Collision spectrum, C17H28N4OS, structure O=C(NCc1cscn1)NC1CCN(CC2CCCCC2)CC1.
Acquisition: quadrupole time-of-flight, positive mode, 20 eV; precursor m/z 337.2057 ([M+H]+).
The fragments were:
115.0334  6% C4H7N2S+
180.1751  2% C12H22N+
197.2017  9% C12H25N2+
223.1812  100% C13H23N2O+
337.2063  87% C17H29N4OS+
